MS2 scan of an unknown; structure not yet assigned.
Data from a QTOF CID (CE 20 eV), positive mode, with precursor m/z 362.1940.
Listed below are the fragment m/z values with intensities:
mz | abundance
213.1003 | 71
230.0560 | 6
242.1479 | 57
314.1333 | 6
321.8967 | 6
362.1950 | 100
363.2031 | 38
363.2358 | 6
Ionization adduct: [M+Na]+
Theoretical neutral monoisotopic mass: 339.2059
What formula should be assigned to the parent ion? C19H25N5NaO+
Determine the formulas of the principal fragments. 213.1003 C11H14N2NaO+
What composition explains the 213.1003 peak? C11H14N2NaO+
Loss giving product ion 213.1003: C8H11N3
MolecularFormula: C19H25N5O
Hydrogen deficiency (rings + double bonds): 10
Substructures: amide; pyrrolidine
Structure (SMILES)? Cc1cc(C)c(C(=O)N2CC(c3nc(C4CC4)n[nH]3)C(C3CC3)C2)[nH]1
